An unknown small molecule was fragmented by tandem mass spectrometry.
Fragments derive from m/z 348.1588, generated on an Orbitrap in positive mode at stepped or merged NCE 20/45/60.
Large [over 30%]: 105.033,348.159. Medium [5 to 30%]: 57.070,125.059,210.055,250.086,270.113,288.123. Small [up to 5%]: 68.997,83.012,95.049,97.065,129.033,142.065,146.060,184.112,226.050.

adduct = [M+H]+
neutral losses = C6H6 (benzene) to 270.113
formula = C22H21NO3
smiles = CCCCc1c(O)[nH]c(-c2ccccc2)c(C(=O)c2ccccc2)c1=O
